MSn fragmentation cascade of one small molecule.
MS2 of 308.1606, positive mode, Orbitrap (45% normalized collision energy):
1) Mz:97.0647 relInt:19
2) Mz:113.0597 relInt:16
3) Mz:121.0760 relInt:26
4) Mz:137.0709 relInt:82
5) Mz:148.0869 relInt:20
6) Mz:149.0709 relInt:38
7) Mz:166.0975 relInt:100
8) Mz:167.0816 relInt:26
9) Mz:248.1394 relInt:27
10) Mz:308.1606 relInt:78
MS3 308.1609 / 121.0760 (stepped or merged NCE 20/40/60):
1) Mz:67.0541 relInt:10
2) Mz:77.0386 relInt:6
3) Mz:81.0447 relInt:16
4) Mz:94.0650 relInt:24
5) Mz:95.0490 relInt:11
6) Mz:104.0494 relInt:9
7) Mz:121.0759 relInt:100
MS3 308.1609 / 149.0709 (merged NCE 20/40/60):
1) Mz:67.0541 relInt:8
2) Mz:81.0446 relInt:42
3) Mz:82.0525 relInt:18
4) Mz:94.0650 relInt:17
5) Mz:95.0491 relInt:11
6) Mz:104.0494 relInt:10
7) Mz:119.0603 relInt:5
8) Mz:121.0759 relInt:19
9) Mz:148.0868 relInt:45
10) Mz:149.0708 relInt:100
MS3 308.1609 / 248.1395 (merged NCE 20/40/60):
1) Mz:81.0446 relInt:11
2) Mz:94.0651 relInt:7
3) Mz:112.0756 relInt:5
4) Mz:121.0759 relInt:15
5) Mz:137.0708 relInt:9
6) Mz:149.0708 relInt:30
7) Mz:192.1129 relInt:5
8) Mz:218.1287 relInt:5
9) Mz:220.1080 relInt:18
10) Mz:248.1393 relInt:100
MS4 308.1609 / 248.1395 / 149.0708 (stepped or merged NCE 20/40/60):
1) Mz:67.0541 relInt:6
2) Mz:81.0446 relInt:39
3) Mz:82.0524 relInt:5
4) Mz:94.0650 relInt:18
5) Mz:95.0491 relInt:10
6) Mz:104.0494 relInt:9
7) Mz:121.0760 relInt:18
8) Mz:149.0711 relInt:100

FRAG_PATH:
C15H22N3O4+, minus C8H13NO4 gives C7H9N2+
C15H22N3O4+, minus C7H13NO3 gives C8H9N2O+
C15H22N3O4+, minus C2H4O2 gives C13H18N3O2+, minus C5H9NO gives C8H9N2O+
- Adduct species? [M+H]+
- Assigned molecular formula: C15H21N3O4
- Any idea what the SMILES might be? C1C(C(=O)NC2(CC(=O)O)CCCOC2)CCc2cncn21
